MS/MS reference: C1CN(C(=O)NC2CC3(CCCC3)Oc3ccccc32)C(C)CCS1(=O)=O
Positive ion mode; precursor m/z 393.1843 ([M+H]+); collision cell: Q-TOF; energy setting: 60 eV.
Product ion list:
107.0500:999[C7H7O+] 145.0653:450[C10H9O+] 133.0661:240[C9H9O+] 131.0499:181[C9H7O+] 91.0553:146[C7H7+] 119.0501:101[C8H7O+] 77.0399:87[C6H5+] 187.1127:85[C13H15O+] 127.0553:85[C10H7+] 159.0809:82[C11H11O+] 105.0705:72[C8H9+] 117.0710:71[C9H9+]
CCS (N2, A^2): 191.9
